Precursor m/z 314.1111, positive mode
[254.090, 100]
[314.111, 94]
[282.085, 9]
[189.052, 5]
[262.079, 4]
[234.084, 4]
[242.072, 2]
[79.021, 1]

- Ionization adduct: [M+H]+
- Molecule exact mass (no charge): 313.1038
- Best-fit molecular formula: C14H14F3N3O2
- Deduced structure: COC(C(=O)Nc1cnn(C)c1)c1ccccc1C(F)(F)F
- Which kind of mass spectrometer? Orbitrap ID-X
- Collision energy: NCE 20%
